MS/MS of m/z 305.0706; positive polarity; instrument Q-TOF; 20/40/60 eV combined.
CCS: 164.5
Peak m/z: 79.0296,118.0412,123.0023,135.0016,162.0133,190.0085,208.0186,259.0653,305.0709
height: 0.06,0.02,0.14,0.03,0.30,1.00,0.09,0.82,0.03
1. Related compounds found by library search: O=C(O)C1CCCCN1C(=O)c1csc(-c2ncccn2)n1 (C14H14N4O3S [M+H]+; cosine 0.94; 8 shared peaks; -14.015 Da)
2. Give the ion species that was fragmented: [M+H]+
3. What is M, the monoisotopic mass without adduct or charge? 304.0630
4. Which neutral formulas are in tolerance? C11H6F2N8O (+0.2 ppm), C13H12N4O3S (+1.0 ppm), C15H13ClF4 (-2.9 ppm), C20H13ClO (-7.1 ppm); 67 CHNOPSFCl formulas within 10 ppm
5. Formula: C13H12N4O3S
6. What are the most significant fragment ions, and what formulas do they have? 259.0653 C12H11N4OS+, 190.0085 C8H4N3OS+, 162.0133 C7H4N3S+, 135.0016 C6H3N2S+, 123.0023 C5H3N2S+, 79.0296 C4H3N2+
7. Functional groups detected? carboxylic acid; amide; pyrrolidine; thiazole; pyrimidine
8. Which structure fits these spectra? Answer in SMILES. O=C(O)C1CCCN1C(=O)c1csc(-c2ncccn2)n1
